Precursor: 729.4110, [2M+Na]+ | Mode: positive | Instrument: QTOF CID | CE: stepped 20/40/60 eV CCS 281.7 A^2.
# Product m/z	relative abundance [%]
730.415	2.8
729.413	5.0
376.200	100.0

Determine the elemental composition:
C21H27N3O2
